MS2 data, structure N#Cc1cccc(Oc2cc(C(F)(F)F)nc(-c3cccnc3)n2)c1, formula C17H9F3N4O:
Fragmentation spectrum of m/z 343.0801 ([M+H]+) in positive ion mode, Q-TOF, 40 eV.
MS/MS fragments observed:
105.0454 [97]  198.0412 [226]  206.0724 [120]  225.0449 [38]  245.0838 [36]  281.0642 [35]  301.0709 [83]  343.0811 [999][C17H10F3N4O+]
CCS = 179.5
